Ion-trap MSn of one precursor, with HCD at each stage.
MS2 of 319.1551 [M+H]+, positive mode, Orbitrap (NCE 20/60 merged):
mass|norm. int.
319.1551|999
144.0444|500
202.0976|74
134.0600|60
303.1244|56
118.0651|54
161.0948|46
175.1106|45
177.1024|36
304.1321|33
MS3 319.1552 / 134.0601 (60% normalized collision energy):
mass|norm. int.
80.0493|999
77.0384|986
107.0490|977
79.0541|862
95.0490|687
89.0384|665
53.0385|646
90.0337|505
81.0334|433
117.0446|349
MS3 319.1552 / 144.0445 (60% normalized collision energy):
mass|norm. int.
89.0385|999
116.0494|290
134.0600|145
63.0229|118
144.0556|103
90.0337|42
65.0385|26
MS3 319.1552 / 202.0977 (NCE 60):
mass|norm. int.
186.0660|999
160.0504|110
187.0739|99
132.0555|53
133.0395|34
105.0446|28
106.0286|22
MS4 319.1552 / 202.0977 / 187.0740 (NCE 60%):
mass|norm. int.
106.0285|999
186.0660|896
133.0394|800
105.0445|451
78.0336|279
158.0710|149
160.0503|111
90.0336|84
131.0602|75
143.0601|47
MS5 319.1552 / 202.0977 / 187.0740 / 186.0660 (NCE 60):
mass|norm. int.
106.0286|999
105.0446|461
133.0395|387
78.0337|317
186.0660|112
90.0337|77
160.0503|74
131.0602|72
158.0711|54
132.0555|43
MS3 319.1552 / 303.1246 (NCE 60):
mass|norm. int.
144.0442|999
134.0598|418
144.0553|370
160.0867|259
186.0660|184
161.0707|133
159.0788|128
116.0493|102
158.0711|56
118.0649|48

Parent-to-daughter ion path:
C19H19N4O+, minus C10H13N3 gives C9H6NO+
C19H19N4O+, minus C8H7N gives C11H12N3O+, minus CH3 gives C10H9N3O+, minus H gives C10H8N3O+
C19H19N4O+, minus CH4 gives C18H15N4O+
- Formula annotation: C19H18N4O
- Annotated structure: [nH]1c(C(C)C)nc2ccc(NC(=O)c3cccc4[nH]ccc34)cc12
- Name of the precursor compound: EiM08-38465
